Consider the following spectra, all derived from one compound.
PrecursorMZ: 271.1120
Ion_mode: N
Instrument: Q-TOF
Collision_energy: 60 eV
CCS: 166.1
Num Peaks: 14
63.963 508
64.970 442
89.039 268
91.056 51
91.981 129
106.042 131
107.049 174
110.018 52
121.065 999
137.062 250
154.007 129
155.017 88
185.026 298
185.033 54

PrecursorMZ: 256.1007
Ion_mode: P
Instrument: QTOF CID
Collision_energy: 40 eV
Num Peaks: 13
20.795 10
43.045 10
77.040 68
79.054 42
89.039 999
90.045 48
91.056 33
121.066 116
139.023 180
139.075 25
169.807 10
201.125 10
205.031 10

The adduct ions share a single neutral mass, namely 272.1193 from 271.1120 as [M-H]-, 272.1200 from 256.1007 as [M+H-NH3]+.
- Elemental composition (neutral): C12H20N2O3S
- MS2 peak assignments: from the [M-H]- precursor, 185.026 C8H9O3S-; 121.065 C8H9O-; 89.039 C7H5-; 64.970 HO2S-; 63.963 O2S-
- Annotation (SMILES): COCc1cccc(S(=O)(=O)NCC(C)(C)N)c1
